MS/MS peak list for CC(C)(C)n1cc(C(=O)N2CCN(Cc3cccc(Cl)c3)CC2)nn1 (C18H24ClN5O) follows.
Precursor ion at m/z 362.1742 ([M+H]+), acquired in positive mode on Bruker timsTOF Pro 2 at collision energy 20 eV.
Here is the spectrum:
> 125.0159 (I=2) C7H6Cl+
> 126.0922 (I=9)
> 153.0904 (I=7)
> 209.0848 (I=47) C11H14ClN2+
> 209.1529 (I=5)
> 261.0793 (I=3)
> 278.1057 (I=4)
> 306.1122 (I=100) C14H17ClN5O+
> 362.1755 (I=86) C18H25ClN5O+
